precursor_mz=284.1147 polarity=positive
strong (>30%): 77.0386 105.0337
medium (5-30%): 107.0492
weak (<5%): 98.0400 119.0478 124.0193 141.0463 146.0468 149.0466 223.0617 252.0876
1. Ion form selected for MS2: [M+H]+
2. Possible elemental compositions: C14H13N5O2 (+1.8 ppm), C10H21NO6S (-5.4 ppm), C9H13F4N5O (+6.4 ppm); 20 CHNOPSFCl formulas within 10 ppm
3. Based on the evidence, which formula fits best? C14H13N5O2
4. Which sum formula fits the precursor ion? C14H14N5O2+
5. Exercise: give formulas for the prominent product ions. 146.0468 C6H4N5+; 77.0386 C6H5+
6. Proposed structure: c1(-c2noc(-c3ccccc3)n2)cnc(COC)nc1N
7. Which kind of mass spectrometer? Bruker timsTOF Pro 2
8. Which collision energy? 40 eV
9. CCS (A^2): 163.0
